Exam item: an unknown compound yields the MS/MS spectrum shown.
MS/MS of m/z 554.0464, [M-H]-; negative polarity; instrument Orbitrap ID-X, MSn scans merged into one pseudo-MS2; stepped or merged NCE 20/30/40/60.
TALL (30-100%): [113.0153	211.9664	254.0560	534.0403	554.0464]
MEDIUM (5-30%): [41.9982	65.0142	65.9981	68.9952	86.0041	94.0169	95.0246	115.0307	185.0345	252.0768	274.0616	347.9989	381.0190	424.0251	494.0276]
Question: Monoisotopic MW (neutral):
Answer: 555.0551
Question: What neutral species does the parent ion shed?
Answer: FH (hydrogen fluoride) to 534.0403
Question: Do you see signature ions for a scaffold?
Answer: 41.9982 = cyanate
Question: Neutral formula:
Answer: C22H17Cl2F6N3O3
Question: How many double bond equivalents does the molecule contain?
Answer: 12
Question: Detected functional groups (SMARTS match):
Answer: amide, benzene ring, trifluoromethyl, aryl chloride
Question: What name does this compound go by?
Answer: Fluralaner
Question: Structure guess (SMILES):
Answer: Cc1cc(C2=NOC(c3cc(Cl)cc(Cl)c3)(C(F)(F)F)C2)ccc1C(=O)NCC(=O)NCC(F)(F)F
